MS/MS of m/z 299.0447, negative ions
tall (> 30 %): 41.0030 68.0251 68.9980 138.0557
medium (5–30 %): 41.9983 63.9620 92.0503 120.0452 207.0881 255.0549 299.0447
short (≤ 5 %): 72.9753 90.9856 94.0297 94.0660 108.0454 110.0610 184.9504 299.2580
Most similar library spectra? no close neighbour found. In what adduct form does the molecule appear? [M-H]-. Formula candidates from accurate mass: C9H16O9S (+1.6 ppm), C11H13FN4OS2 (+1.7 ppm), C14H12F3O2P (-2.4 ppm), C11H13N2O6P (+2.8 ppm), C10H12N4O5S (-2.9 ppm); 32 CHNOPSFCl formulas within 5 ppm. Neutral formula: C10H12N4O5S. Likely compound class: Amino acids, peptides, and analogues. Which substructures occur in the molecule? carboxylic acid, lactam, sulfone. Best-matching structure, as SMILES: CC1(Cn2ccnn2)C(C(=O)O)N2C(=O)CC2S1(=O)=O. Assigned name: Tazobactam. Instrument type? Orbitrap ID-X, MSn scans merged into one pseudo-MS2. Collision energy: stepped or merged NCE 15/20/40/60.
